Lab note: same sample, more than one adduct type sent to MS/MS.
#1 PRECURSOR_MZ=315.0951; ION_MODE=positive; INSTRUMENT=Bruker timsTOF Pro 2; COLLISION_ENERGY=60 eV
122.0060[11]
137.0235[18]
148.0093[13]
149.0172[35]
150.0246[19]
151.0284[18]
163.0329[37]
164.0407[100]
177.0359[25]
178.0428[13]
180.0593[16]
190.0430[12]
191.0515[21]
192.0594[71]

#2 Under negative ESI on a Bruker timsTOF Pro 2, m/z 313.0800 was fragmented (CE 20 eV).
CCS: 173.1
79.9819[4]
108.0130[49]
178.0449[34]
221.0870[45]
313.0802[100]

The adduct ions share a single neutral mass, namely 314.0878 from 315.0951 as [M+H]+; 314.0873 from 313.0800 as [M-H]-.
FORMULA: C12H18N4O2S2
FRAGMENTS: from the [M+H]+ precursor, 192.0594 C9H10N3S+, 164.0407 C8H8N2S+, 163.0329 C8H7N2S+, 150.0246 C7H6N2S+, 149.0172 C7H5N2S+
SMILES: N(CCNS(=O)(=O)CC)c1ncnc2sc(CC)cc12
NAME: N-[2-({6-ethylthieno[2,3-d]pyrimidin-4-yl}amino)ethyl]ethane-1-sulfonamide
